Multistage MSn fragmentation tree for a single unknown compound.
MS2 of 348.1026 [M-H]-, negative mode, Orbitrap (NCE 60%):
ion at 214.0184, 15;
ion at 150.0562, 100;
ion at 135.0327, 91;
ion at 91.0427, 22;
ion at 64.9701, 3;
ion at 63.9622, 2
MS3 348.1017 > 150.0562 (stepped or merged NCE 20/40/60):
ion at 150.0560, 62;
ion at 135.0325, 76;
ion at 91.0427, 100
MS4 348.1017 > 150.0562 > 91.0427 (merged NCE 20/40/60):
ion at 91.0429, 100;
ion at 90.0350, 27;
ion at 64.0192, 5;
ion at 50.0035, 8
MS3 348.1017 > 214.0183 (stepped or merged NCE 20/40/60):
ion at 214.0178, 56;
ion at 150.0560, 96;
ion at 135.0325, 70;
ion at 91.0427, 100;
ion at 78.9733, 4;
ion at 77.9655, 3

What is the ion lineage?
C16H18N3O4S- -(C8H10N2)-> C8H8NO4S-
formula	C16H19N3O4S
smiles	COC(=O)c1ccc(S(=O)(=O)NCc2cnn3c2CCCC3)cc1
